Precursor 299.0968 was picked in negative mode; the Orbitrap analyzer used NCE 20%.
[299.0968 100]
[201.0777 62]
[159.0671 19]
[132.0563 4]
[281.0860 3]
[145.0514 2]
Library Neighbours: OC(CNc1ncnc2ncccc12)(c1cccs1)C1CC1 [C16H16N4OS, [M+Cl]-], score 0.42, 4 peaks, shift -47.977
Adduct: [M-H]-
Formula: C15H16N4OS
Precursor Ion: C15H15N4OS-
Groups: alcohol; pyridine; thiophene; pyrimidine
Smiles: CC(O)(CNc1ncnc2cnccc12)Cc1ccsc1
